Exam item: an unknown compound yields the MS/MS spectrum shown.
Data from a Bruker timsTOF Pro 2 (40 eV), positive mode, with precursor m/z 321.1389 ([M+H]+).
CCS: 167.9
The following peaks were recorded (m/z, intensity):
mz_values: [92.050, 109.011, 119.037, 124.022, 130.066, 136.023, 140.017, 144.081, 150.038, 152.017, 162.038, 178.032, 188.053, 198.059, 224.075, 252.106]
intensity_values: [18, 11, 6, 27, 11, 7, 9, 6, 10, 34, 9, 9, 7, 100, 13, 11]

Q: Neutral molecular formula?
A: C15H20N4O2S
Q: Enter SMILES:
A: CCS(=O)(=O)c1ccccc1N1CCC(n2ccnn2)CC1
